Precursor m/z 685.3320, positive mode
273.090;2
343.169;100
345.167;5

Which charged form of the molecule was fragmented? [2M+H]+. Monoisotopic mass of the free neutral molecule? 342.1613. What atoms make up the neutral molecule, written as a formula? C16H26N2O4S. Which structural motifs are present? amide; sulfonamide; furan. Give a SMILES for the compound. Cc1oc(C(=O)N(C2CC2)C(C)C(C)C)cc1S(=O)(=O)N(C)C. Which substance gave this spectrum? N-cyclopropyl-4-(dimethylsulfamoyl)-5-methyl-N-(3-methylbutan-2-yl)furan-2-carboxamide. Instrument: Bruker timsTOF Pro 2. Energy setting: 20 eV. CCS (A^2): 249.0.
